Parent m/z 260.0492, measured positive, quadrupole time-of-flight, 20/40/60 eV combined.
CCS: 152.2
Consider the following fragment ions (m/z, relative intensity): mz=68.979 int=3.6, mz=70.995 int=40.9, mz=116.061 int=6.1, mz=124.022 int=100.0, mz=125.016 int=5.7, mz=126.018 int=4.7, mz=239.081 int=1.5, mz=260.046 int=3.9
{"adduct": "[M+H-CH3OH]+", "formula": "C13H13N3O3S", "groups": "methoxy; pyridine; thiazole", "smiles": "COC(C)c1nc(Cn2c(=O)oc3cccnc32)cs1"}
